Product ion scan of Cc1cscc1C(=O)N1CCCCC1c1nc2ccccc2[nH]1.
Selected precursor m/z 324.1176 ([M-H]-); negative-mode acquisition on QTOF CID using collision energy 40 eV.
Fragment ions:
tall [over 30%]: 183.093 [C12H11N2-]. medium [5 to 30%]: 97.012 [C5H5S-] / 117.045 [C7H5N2-] / 130.053 [C8H6N2-] / 131.061 [C8H7N2-] / 140.017 [C6H6NOS-] / 156.069 [C10H8N2-] / 167.061 [C11H7N2-] / 171.092 [C11H11N2-] / 198.103 [C12H12N3-] / 206.064 [C11H12NOS-] / 226.099 [C13H12N3O-] / 250.099 / 288.114 / 290.131 / 324.119 [C18H18N3OS-]. short [up to 5%]: 143.061 [C9H7N2-] / 157.077 [C10H9N2-] / 181.077 [C12H9N2-].
CCS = 179.8
